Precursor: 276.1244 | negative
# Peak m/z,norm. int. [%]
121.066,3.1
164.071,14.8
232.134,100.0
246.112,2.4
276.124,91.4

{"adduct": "[M-H]-", "neutral_mass": "277.1314", "candidate_formulas": "C15H19NO4 (+1.0 ppm), C8H16F5N5 (-3.3 ppm), C10H19F4NO3 (+5.7 ppm), C13H24FNS2 (-6.3 ppm); 15 CHNOPSFCl formulas within 10 ppm", "formula": "C15H19NO4", "precursor_ion": "C15H18NO4-", "rdbe": "7", "smiles": "CCOc1cccc(C(=O)N2CCC(C)(C(=O)O)C2)c1", "instrument": "Bruker timsTOF Pro 2", "collision_energy": "20 eV", "ccs": "167.4"}
